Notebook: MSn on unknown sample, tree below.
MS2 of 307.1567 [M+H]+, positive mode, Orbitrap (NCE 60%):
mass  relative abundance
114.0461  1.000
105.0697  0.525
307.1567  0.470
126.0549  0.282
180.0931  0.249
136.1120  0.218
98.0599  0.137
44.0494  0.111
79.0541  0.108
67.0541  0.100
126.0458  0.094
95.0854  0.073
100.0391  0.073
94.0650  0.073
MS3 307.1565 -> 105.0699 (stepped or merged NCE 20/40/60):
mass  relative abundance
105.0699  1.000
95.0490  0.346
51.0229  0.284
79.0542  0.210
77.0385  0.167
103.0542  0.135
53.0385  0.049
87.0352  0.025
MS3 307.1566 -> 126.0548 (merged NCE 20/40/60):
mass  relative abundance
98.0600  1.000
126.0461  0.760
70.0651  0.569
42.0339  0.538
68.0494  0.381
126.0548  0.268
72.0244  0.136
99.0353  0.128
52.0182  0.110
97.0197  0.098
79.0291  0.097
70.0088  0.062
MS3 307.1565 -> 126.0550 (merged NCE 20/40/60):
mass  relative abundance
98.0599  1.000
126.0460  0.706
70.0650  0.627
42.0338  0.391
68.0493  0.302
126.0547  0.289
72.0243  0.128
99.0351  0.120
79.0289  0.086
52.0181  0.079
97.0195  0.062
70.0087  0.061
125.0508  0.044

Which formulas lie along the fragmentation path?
C15H20FN4O2+ -(C7H11FN4O2)-> C8H9+
C15H20FN4O2+ -(C9H12FN3)-> C6H8NO2+
C15H20FN4O2+ -(C9H12FN3)-> C6H8NO2+
1. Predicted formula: C15H19FN4O2
2. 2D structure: CN1CC2(CC3CCC(C2)N3c2ncncc2F)OCC1=O
3. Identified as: 8-(5-fluoropyrimidin-4-yl)-4'-methyl-8-azaspiro[bicyclo[3.2.1]octane-3,2'-morpholin]-5'-one
